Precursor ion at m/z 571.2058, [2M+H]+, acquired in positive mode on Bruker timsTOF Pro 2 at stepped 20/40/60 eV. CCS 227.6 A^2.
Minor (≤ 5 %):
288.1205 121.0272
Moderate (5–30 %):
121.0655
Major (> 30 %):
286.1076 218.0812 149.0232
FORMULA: C16H15NO4
FRAGMENTS: 286.1076 C16H16NO4+; 218.0812 C12H12NO3+; 149.0232 C8H5O3+; 121.0655 C8H9O+; 121.0272 C7H5O2+
SMILES: c1cc(C(=O)O)ccc1C(=O)N1CCCC1c1ccco1
NAME: 4-[2-(furan-2-yl)pyrrolidine-1-carbonyl]benzoic acid
